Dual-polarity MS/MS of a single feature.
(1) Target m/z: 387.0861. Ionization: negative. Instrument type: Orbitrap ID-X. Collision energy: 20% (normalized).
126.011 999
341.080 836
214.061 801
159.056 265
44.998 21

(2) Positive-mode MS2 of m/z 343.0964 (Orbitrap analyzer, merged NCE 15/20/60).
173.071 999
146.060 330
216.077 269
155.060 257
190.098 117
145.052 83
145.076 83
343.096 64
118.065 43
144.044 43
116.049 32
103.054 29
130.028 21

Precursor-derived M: 342.0879 from 387.0861 as [M+HCOO]-, 342.0891 from 343.0964 as [M+H]+.
formula: C17H15ClN4O2
fragments: from the [M+H]+ precursor, 216.077 C11H10N3O2+; 190.098 C10H12N3O+; 173.071 C10H9N2O+; 155.060 C10H7N2+; 145.076 C9H9N2+
smiles: Cn1nc(CNC(=O)Nc2ccccc2Cl)c2ccccc2c1=O
